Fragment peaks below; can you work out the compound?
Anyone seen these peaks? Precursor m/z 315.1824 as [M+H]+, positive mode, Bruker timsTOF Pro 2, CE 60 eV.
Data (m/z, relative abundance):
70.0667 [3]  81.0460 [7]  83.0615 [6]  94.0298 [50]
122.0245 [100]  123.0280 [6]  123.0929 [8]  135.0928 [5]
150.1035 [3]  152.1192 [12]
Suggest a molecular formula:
C17H22N4O2
Groups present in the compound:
amide, pyridine, piperidine, pyrazole
Q: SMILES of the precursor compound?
CC(C)Oc1ccc(C(=O)N2CCCC(c3ccn[nH]3)C2)cn1
